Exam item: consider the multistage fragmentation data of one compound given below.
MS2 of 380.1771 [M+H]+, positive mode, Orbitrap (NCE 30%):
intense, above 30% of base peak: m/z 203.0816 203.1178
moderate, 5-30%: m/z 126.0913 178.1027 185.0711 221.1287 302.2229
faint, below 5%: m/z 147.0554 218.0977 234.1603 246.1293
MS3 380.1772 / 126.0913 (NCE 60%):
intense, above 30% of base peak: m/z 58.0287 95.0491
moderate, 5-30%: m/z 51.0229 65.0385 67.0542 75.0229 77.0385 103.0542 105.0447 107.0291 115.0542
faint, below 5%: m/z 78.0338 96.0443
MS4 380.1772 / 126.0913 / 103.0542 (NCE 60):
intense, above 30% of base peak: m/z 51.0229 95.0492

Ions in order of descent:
C22H23FN3O2+, minus C15H11FN2O gives C7H12NO+
Formula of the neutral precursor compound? C22H22FN3O2. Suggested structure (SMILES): O=C(CCCc1ccc2[nH]c(=O)[nH]c2c1)N1CC2(CCC2)c2c(F)cccc21.
